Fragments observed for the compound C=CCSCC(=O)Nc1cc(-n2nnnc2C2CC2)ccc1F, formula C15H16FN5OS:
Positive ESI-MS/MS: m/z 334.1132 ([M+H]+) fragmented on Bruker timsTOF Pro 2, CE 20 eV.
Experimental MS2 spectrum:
[85.011,0.04] [C4H5S+] [87.027,0.19] [C4H7S+] [191.085,0.11] [192.094,1.00] [202.077,0.04] [204.094,0.04] [230.073,0.08] [232.125,0.07] [247.056,0.03] [249.050,0.07] [264.060,0.06] [265.068,0.05] [291.097,0.30] [292.067,0.07] [C12H11FN5OS+] [293.095,0.02] [334.114,0.30] [C15H17FN5OS+]
